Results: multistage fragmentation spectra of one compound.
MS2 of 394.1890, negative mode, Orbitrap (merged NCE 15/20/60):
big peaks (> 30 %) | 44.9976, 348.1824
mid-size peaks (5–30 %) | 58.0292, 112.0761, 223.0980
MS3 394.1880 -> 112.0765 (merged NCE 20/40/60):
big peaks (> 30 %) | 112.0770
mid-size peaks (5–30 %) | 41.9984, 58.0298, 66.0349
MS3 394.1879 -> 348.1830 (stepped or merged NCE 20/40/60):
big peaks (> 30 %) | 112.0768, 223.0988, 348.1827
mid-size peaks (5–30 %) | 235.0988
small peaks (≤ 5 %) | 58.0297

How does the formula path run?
C21H24N5O3- -(C15H14N4O2)-> C6H10NO-
C21H24N5O3- -(CH2O2)-> C20H22N5O-
ADDUCT	[M+HCOO]-
FORMULA	C20H23N5O
SMILES	Cc1ccc(-c2nc3cnccn3c2NCCC(=O)NCC2CC2)cc1
NAME	N-(CYCLOPROPYLMETHYL)-3-{[2-(4-METHYLPHENYL)IMIDAZO[1,2-A]PYRAZIN-3-YL]AMINO}PROPANAMIDE
